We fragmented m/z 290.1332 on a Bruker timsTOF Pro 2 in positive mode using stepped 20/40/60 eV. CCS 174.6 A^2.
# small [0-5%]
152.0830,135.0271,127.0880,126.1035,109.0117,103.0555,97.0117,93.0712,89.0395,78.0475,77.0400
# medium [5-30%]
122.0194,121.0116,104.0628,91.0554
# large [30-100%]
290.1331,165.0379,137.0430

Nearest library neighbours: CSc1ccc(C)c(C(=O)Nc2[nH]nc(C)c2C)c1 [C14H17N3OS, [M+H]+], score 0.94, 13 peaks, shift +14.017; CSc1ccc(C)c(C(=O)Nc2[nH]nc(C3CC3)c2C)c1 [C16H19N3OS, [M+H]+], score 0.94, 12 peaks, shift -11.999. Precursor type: [M+H]+. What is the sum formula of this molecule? C15H19N3OS. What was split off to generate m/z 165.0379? C6H11N3. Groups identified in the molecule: amide, thioether, benzene ring, pyrazole. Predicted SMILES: CSc1ccc(C)c(C(=O)Nc2c(C)c(C)nn2C)c1.
